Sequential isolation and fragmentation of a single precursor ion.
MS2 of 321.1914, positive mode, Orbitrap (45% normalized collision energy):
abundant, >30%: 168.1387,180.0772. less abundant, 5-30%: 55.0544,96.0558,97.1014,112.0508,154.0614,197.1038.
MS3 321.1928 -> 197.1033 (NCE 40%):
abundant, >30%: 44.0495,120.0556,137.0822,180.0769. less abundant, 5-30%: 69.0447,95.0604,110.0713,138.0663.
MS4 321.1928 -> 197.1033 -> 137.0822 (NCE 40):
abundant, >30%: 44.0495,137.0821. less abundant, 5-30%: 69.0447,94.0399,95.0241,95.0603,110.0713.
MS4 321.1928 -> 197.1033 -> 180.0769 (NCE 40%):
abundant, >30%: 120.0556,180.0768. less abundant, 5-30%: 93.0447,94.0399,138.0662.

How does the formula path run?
C16H25N4O3+ -(C8H12O)-> C8H13N4O2+ -(C2H4O2)-> C6H9N4+
C16H25N4O3+ -(C8H12O)-> C8H13N4O2+ -(H3N)-> C8H10N3O2+
Question: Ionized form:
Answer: [M+H]+
Question: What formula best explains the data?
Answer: C16H24N4O3
Question: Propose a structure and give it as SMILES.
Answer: c1(NCCNC(=O)CC2CCCCC2)ccnc(C(=O)OC)n1
